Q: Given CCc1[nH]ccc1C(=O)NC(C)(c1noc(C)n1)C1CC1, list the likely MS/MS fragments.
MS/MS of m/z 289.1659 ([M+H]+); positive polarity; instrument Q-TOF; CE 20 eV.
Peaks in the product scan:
W, 0-5% | 289.1666 [C15H21N4O2+], 109.0763 [C6H9N2+], 96.0814 [C6H10N+]
M, 5-30% | 139.0876 [C7H11N2O+], 151.0875 [C8H11N2O+]
S, 30-100% | 122.0608 [C7H8NO+]
